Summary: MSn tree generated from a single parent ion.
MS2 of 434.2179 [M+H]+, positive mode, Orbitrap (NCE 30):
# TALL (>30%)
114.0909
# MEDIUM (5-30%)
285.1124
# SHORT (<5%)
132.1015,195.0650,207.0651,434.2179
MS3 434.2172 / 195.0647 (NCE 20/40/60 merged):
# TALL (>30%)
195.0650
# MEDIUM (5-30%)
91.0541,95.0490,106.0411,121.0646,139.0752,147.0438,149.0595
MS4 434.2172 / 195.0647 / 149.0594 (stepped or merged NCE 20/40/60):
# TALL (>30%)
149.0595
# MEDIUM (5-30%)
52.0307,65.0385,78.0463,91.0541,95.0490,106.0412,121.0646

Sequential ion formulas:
C23H32NO7+, minus C13H21NO3 gives C10H11O4+, minus CH2O2 gives C9H9O2+
{"formula": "C23H31NO7", "smiles": "COc1c(C)c2c(c(O)c1CC=C(C)CCC(=O)OCCN1CCOCC1)C(=O)OC2", "name": "mycophenolate mofetil"}
